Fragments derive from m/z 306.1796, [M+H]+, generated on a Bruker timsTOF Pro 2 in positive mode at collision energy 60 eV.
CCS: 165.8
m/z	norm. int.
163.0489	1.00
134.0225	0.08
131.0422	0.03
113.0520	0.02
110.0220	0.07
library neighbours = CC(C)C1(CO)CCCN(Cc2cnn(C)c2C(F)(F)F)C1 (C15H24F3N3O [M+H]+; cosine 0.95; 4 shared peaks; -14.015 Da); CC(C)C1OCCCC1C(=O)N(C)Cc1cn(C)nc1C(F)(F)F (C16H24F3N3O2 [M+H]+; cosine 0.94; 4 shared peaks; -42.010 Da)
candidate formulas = C16H26ClF2N (+0.5 ppm), C11H24ClN7O (-2.5 ppm), C14H22F3N3O (+2.7 ppm), C14H25F2N3S (-4.6 ppm); 15 CHNOPSFCl formulas within 10 ppm
formula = C14H22F3N3O
precursor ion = C14H23F3N3O+
groups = alcohol; tertiary amine; pyrazole; trifluoromethyl
smiles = CN(Cc1cnn(C)c1C(F)(F)F)C1CCC(CO)CC1
